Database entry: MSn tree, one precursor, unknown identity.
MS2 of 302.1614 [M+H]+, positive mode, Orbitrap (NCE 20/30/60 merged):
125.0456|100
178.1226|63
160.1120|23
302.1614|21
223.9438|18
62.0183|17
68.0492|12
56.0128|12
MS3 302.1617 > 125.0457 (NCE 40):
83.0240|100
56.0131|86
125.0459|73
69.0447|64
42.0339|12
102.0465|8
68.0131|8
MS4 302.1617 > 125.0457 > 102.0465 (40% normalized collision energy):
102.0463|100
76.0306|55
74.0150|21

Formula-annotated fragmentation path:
C15H20N5O2+ -(C11H15NO)-> C4H5N4O+
What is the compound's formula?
C15H19N5O2
What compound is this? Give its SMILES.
Cn1nncc1NC(=O)N1CC(O)C(Cc2ccccc2)C1
